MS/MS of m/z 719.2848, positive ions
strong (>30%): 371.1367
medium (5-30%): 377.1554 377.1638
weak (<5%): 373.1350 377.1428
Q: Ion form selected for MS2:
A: [2M+Na]+
Q: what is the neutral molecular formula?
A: C21H20N2O3
Q: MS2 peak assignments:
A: 371.1367 C21H20N2NaO3+
Q: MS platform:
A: Bruker timsTOF Pro 2
Q: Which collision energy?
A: stepped 20/40/60 eV
Q: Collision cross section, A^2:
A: 250.1
